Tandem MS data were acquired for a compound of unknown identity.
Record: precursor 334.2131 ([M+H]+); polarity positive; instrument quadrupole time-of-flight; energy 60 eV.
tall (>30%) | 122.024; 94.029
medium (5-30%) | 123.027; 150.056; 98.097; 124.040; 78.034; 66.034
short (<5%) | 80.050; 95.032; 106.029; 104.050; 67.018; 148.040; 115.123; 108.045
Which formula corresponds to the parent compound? C18H27N3O3
Which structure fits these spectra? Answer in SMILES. CCOc1ncccc1C(=O)N1CCCC(CNC(=O)C(C)C)C1
